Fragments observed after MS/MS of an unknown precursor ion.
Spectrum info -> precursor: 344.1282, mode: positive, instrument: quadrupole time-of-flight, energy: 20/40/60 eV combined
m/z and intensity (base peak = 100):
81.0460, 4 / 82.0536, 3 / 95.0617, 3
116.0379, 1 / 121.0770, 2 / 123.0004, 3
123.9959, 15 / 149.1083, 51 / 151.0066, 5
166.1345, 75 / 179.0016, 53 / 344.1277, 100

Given [M+H]+, one obtains M = 344.1282 - 1.0073 = 343.1209 Da.
Of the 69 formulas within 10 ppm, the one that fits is C17H18ClN5O (+2.7 ppm, RDBE 11).
Observed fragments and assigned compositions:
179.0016 C8H4ClN2O+, loss of C9H15N3
166.1345 C9H16N3+, loss of C8H3ClN2O
151.0066 C7H4ClN2+, loss of C10H15N3O
82.0536 C4H6N2+, loss of C13H13ClN3O
81.0460 C4H5N2+, loss of C13H14ClN3O
Interpreted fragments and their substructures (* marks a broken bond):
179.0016 *C(=O)c1n[nH]c2ccc(Cl)cc12
166.1345 *N1CCC(Cc2ncc[nH]2)CC1
151.0066 *c1n[nH]c2ccc(Cl)cc12
82.0536 *Cc1ncc[nH]1
Hence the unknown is O=C(c1n[nH]c2ccc(Cl)cc12)N1CCC(Cc2ncc[nH]2)CC1, corresponding to C17H18ClN5O.
